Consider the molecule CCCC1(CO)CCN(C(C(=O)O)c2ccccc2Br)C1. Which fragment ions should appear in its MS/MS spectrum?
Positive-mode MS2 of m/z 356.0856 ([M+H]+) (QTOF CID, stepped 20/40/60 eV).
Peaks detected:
strong (>30%): 134.0372 356.0860
medium (5-30%): 78.0467 96.0814 126.1286 144.1391 168.9654 310.0803
weak (<5%): 77.0390 82.0655 106.0420 112.1130 142.1238
